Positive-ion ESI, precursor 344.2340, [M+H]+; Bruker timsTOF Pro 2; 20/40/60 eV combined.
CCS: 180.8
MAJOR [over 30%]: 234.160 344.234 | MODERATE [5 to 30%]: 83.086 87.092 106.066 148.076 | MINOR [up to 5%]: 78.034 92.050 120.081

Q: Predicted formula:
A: C20H29N3O2
Q: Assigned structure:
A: CC(CC(=O)N1CCN(C(=O)C2CCCCC2)CC1)c1cccnc1
